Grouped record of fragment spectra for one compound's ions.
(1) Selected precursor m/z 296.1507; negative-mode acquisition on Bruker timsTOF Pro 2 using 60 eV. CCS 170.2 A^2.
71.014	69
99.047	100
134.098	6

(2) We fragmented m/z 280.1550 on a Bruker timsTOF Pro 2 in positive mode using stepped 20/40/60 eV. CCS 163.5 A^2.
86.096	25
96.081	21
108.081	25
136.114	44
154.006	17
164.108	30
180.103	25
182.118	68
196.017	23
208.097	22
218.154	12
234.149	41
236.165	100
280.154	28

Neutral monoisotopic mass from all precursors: 297.1580 from 296.1507 as [M-H]-; 297.1583 from 280.1550 as [M+H-H2O]+.
Question: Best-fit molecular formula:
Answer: C15H23NO5
Question: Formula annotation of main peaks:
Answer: from the [M+H-H2O]+ precursor, 236.165 C14H22NO2+; 234.149 C14H20NO2+; 182.118 C10H16NO2+; 164.108 C10H14NO+; 136.114 C9H14N+
Question: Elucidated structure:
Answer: O=C(OC1CCC1)N1CCCC(O)(C2(C(=O)O)CCC2)C1
